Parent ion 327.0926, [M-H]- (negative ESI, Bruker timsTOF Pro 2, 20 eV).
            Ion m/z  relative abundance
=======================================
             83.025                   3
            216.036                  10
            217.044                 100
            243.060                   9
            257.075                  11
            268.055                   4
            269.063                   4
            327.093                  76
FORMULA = C16H16N4O2S
SMILES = Cc1nnc(C(C)Sc2nc(=O)c(C)c(-c3ccccc3)[nH]2)o1
